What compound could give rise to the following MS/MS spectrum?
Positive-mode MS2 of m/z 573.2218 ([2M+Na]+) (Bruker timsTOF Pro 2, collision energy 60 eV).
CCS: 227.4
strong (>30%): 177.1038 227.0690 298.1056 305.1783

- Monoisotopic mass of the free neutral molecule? 275.1158
- State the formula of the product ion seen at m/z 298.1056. C15H17NNaO4+
- Suggest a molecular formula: C15H17NO4
- Detected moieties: carboxylic acid; amide; benzene ring; furan
- Substance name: (2S)-2-[(3,4,7-trimethyl-1-benzofuran-2-yl)formamido]propanoic acid
- Structural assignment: c1(C(=O)NC(C)C(=O)O)oc2c(C)ccc(C)c2c1C
